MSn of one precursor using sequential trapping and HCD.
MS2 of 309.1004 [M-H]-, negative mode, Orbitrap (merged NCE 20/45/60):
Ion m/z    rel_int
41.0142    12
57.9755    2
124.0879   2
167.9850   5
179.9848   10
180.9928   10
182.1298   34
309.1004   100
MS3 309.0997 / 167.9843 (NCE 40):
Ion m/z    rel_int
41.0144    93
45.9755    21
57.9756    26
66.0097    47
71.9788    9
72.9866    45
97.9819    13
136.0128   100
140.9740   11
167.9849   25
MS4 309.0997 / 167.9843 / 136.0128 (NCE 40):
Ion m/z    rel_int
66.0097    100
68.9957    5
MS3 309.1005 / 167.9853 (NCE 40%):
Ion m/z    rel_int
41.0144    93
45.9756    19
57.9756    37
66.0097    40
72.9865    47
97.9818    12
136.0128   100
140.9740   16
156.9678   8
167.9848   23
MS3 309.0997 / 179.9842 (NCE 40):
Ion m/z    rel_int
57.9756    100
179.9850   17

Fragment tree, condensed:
C11H16F3N4OS-, minus C8H15NO gives C3HF3N3S-, minus S gives C3HF3N3-
C11H16F3N4OS-, minus C7H15NO gives C4HF3N3S-
State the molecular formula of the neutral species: C11H17F3N4OS. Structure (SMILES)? C(F)(F)(F)c1nsc(NCCN2CCOC(C)(C)C2)n1.
